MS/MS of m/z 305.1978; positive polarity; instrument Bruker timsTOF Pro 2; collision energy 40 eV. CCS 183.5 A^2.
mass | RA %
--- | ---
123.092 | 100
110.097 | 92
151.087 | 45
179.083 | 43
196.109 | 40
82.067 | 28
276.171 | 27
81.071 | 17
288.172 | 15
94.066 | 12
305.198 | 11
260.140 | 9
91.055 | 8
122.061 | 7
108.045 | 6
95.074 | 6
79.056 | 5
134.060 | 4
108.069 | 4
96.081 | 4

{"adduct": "[M+H]+", "candidate_formulas": "C16H24N4O2 (+2.0 ppm), C14H29N2O3P (-3.5 ppm), C15H29ClN2O2 (-4.1 ppm), C11H25ClN8 (+4.8 ppm), C9H21FN10O (+7.0 ppm); 12 CHNOPSFCl formulas within 10 ppm", "formula": "C16H24N4O2", "groups": "amide; secondary amine; piperidine; pyrrolidine", "smiles": "O=C(NC1CCNC12CCC2)c1cnc(C2CCNCC2)o1"}
